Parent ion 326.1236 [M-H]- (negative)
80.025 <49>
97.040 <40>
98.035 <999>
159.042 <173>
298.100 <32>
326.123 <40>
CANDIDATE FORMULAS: C14H16F3N5O (+0.6 ppm), C11H26ClN5S2 (-2.9 ppm), C13H20F3NO5 (+4.6 ppm), C8H18F5N5O3 (-6.4 ppm), C11H25N3O4S2 (+6.8 ppm); 43 CHNOPSFCl formulas within 10 ppm
FORMULA: C14H16F3N5O
FRAGMENTS: 159.042 C8H6F3-
SMILES: CC(C)(Cc1ccc(C(F)(F)F)cc1)NC(=O)Cn1cnnn1
INSTRUMENT: Bruker timsTOF Pro 2
COLLISION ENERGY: 20 eV
CCS: 191.6
